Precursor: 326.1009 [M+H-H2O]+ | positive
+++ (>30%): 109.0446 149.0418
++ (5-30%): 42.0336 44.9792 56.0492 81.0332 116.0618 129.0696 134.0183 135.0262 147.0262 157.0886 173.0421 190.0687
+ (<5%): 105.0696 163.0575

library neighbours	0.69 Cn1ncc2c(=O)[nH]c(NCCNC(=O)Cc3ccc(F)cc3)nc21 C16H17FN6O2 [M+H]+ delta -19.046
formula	C19H18FNO2S
diagnostic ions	109.0446 = fluorobenzyl
smiles	CC(O)(CNC(=O)Cc1ccc(F)cc1)c1cc2ccccc2s1
name	N-[2-(1-benzothiophen-2-yl)-2-hydroxypropyl]-2-(4-fluorophenyl)acetamide
instrument	Orbitrap ID-X
collision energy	60% (normalized)
